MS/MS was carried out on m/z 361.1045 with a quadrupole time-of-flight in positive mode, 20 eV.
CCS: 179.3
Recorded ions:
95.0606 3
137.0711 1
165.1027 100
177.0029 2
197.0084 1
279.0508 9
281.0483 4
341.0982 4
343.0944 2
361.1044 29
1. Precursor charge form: [M+H]+
2. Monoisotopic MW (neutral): 360.0965
3. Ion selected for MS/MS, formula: C15H17ClF3N4O+
4. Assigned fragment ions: 341.0982 C15H16ClF2N4O+; 279.0508 C11H11ClF3N2O+; 165.1027 C9H13N2O+
5. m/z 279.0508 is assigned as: C11H11ClF3N2O+
6. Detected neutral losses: FH (hydrogen fluoride) to 341.0982
7. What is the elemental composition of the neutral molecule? C15H16ClF3N4O
8. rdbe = 8
9. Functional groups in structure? pyridine, pyrazole, trifluoromethyl, aryl chloride
10. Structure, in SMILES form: Cn1cc(C2OCCCC2Nc2ncc(C(F)(F)F)cc2Cl)cn1
